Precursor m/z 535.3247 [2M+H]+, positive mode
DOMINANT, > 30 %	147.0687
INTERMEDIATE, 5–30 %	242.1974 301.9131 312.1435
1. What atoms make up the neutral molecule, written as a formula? C13H21N3O3
2. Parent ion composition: C26H43N6O6+
3. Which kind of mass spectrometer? Bruker timsTOF Pro 2
4. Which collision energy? 20 eV
5. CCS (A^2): 218.7
